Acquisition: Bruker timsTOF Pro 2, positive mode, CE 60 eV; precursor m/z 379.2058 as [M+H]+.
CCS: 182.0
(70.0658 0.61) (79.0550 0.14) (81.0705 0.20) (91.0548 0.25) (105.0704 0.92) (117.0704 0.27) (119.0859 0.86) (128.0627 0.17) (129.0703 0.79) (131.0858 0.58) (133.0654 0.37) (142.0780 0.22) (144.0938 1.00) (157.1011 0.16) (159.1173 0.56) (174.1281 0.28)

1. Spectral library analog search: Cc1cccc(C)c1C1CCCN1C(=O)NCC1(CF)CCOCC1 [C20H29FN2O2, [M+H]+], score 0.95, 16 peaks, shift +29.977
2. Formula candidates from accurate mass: C15H25F3N6O2 (-1.5 ppm), C20H30N2O3S (+2.1 ppm), C10H28F2N8O3S (+3.2 ppm), C15H31ClN6OS (+4.4 ppm), C20H27FN2O4 (+8.0 ppm); 58 CHNOPSFCl formulas within 10 ppm
3. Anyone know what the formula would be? C20H30N2O3S
4. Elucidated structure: Cc1cccc(C)c1C1CCCN1C(=O)NCC1(S(C)(=O)=O)CCCC1
